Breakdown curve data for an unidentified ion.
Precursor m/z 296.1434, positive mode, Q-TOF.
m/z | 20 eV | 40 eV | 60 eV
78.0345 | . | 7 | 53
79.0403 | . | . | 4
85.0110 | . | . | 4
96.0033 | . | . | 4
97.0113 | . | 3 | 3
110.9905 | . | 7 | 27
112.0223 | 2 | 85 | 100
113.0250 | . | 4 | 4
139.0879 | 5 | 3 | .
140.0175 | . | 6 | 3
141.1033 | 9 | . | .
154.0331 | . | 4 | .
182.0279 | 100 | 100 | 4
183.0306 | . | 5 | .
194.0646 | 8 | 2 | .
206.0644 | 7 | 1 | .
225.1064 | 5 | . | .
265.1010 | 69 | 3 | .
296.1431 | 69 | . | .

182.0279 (C8H8NO2S+) is most intense at low collision energy but is overtaken by 112.0223 (C5H6NS+) at high collision energy.
State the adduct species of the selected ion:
[M+H]+
What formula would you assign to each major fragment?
265.1010 C13H17N2O2S+, 182.0279 C8H8NO2S+, 112.0223 C5H6NS+, 110.9905 C5H3OS+, 78.0345 C5H4N+
What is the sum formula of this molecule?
C14H21N3O2S
Tentative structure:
C1CCN(C(=O)c2ccc(CNC(C)=O)s2)CC1NC
Compound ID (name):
N-({5-[3-(methylamino)piperidine-1-carbonyl]thiophen-2-yl}methyl)acetamide
